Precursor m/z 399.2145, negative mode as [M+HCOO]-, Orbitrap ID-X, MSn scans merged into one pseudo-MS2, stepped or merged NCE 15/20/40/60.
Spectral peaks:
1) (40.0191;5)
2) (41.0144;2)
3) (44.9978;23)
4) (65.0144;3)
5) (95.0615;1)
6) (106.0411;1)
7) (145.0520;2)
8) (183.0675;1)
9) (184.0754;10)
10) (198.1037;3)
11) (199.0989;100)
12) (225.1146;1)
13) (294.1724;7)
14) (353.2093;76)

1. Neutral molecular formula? C19H26N6O
2. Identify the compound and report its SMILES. CCc1cc(NC2CCN(CC(=O)NC)CC2)nc(-c2ccncc2)n1
